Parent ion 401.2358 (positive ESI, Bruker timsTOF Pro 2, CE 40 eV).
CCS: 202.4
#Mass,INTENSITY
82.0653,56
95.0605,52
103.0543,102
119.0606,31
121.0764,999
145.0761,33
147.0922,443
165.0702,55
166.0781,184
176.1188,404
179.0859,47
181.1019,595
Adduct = [M+H]+
Neutral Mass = 400.2263
Formula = C25H28N4O
Precursor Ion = C25H29N4O+
Fragments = 181.1019 C14H13+; 176.1188 C10H14N3+; 147.0922 C9H11N2+; 121.0764 C7H9N2+; 103.0543 C8H7+
Smiles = O=C(CN1CCN(c2ccccn2)CC1)NC(Cc1ccccc1)c1ccccc1
Name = N-(1,2-diphenylethyl)-2-[4-(pyridin-2-yl)piperazin-1-yl]acetamide
